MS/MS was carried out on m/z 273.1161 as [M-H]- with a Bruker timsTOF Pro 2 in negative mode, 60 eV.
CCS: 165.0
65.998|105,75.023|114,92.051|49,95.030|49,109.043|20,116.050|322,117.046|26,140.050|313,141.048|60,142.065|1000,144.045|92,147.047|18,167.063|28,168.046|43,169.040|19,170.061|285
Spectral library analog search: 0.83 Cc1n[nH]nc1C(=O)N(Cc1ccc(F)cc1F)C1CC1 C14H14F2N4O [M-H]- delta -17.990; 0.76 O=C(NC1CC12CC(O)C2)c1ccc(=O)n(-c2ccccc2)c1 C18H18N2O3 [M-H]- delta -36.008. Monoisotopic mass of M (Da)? 274.1230. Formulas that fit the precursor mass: C14H15FN4O (+1.4 ppm), C13H22O4S (-1.8 ppm), C11H16F2N4O2 (-2.8 ppm), C17H14N4 (+5.6 ppm), C11H21F3O2S (+7.1 ppm); 21 CHNOPSFCl formulas within 10 ppm. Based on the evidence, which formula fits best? C14H15FN4O. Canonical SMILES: Cc1n[nH]nc1C(=O)N(Cc1ccccc1F)C1CC1.
